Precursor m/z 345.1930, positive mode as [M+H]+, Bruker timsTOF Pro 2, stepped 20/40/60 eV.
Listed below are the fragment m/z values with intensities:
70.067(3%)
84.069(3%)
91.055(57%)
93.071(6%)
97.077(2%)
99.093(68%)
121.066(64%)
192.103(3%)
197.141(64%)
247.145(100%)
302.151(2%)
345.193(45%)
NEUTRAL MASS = 344.1848
PRECURSOR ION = C18H25N4O3+
FRAGMENTS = 247.145 C14H19N2O2+, 197.141 C9H17N4O+, 121.066 C8H9O+, 99.093 C5H11N2+, 91.055 C7H7+
DIAGNOSTIC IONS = 91.055 = benzyl/tropylium
FORMULA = C18H24N4O3
RDBE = 9
GROUPS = amide; methoxy; tertiary amine; benzene ring; piperazine
NAME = 1-{4-[(5-ethyl-1,2,4-oxadiazol-3-yl)methyl]piperazin-1-yl}-2-(2-methoxyphenyl)ethan-1-one
SMILES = CCc1nc(CN2CCN(C(=O)Cc3ccccc3OC)CC2)no1
